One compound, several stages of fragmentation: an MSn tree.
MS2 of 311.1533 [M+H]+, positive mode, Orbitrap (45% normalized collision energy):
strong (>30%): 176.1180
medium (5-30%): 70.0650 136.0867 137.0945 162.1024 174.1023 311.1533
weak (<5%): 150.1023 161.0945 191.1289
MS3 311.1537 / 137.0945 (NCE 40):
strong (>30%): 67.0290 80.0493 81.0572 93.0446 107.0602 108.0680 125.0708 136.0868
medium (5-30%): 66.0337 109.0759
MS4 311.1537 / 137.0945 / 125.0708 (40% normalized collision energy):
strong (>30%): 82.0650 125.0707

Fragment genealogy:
C14H23N4O2S+, minus C7H12NO2S gives C7H11N3+
formula: C14H22N4O2S
smiles: Cc1cc(C)nc(N2CCC(N(C)S(=O)(=O)C3CC3)C2)n1
